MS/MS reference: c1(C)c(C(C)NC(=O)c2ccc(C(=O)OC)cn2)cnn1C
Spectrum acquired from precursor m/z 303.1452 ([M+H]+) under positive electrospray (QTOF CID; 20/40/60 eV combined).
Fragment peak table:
82.0658 2
97.0768 3
123.0926 100
136.0402 9
207.0774 7
303.1463 8
